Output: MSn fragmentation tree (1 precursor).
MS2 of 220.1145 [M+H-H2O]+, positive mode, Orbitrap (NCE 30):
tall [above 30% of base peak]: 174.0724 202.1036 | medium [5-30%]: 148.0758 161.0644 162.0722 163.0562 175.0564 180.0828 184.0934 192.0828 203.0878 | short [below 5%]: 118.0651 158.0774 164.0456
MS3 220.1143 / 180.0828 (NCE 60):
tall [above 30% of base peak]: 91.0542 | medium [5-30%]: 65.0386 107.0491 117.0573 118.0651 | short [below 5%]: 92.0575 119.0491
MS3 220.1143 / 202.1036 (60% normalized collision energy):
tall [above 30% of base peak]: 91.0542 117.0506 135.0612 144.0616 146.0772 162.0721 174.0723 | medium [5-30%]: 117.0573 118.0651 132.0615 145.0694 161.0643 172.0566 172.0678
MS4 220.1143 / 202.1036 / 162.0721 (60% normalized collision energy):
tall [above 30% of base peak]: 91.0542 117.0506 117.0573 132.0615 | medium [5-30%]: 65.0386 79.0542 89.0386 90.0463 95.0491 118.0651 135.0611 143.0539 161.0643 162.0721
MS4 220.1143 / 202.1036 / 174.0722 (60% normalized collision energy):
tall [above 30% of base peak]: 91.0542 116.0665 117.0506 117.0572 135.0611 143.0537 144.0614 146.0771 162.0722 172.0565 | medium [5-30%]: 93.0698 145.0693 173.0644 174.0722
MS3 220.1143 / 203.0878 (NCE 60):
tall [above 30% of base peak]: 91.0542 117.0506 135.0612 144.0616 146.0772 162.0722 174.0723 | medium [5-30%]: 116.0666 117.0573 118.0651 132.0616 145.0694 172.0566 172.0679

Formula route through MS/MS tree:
C11H15BNO3+, minus C3H4 gives C8H11BNO3+
C11H15BNO3+, minus H2O gives C11H13BNO2+, minus C3H4 gives C8H9BNO2+
C11H15BNO3+, minus H2O gives C11H13BNO2+, minus C2H4 gives C9H9BNO2+
C11H15BNO3+, minus H3N gives C11H12BO3+
Formula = C11H16BNO4
Smiles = c1(OCCCO)cccc2c1B(O)OC2CN
Name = Epetraborole
